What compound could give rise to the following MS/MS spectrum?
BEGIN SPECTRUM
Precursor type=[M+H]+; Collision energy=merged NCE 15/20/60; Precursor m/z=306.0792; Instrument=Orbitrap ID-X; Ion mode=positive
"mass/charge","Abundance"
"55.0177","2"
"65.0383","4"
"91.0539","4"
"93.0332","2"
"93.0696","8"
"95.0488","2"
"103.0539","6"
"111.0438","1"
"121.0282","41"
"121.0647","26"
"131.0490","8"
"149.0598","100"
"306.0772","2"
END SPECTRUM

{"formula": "C15H15NO4S", "smiles": "CCOc1ccccc1C(=O)Nc1ccsc1C(=O)OC"}
